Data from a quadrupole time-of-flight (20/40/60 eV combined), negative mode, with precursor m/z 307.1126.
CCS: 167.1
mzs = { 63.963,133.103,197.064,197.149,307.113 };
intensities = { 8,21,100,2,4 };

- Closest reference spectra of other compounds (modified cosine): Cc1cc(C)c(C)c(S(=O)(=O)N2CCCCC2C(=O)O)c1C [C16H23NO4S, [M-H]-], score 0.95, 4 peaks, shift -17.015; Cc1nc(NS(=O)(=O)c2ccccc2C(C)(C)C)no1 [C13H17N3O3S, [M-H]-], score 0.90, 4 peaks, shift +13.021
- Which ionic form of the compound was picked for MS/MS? [M-H]-
- What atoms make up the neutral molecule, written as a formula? C15H20N2O3S
- List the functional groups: sulfonamide; benzene ring
- Structure, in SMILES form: Cc1cc(C)c(C)c(S(=O)(=O)Nc2c(C)noc2C)c1C
